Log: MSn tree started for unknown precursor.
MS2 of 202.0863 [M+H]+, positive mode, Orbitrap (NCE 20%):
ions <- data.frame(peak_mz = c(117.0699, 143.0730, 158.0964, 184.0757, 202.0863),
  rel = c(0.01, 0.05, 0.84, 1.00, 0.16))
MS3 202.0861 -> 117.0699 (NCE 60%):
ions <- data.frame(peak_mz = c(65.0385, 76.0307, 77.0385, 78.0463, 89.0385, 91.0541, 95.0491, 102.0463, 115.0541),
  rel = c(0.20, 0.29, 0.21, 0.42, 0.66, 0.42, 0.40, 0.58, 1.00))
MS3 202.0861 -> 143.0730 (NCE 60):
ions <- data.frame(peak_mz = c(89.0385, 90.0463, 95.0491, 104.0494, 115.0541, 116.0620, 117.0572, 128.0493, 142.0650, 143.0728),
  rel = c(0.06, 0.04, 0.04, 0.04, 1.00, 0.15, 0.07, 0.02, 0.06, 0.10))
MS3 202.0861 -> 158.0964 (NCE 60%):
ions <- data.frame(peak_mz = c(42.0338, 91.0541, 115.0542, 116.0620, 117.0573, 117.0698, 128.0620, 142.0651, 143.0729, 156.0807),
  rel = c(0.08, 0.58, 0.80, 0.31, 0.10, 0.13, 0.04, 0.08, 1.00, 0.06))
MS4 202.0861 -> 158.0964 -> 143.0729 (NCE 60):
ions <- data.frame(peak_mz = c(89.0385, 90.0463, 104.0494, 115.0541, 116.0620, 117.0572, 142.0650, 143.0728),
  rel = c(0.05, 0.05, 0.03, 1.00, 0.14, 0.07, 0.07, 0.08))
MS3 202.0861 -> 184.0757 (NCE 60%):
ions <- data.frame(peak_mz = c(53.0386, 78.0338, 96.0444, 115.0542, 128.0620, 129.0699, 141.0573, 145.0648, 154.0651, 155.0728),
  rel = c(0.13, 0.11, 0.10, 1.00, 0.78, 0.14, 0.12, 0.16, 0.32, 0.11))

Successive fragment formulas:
C12H12NO2+ -(C2H3O2)-> C10H9N+
C12H12NO2+ -(CO2)-> C11H12N+ -(CH3)-> C10H9N+
C12H12NO2+ -(H2O)-> C12H10NO+
What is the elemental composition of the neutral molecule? C12H11NO2. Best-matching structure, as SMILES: Cn1ccc(C(=O)O)c1-c1ccccc1.
